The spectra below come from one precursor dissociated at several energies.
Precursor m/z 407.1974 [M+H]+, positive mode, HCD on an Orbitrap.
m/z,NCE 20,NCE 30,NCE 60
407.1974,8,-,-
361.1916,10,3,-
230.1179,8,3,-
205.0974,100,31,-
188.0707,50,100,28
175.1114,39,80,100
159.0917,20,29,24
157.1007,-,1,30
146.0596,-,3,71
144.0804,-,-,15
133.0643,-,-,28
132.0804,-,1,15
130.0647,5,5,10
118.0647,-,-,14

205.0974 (C11H13N2O2+) rules the low-energy spectrum, and 175.1114 (C12H15O+) rules the high-energy one.
1. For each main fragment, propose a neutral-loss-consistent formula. 205.0974 C11H13N2O2+; 188.0707 C11H10NO2+; 175.1114 C12H15O+; 159.0917 C10H11N2+; 157.1007 C12H13+; 146.0596 C9H8NO+; 144.0804 C10H10N+; 133.0643 C9H9O+
2. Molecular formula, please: C24H26N2O4
3. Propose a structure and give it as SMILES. CC1(C)CCc2cc(CC(=O)NC(Cc3c[nH]c4ccccc34)C(=O)O)ccc2O1
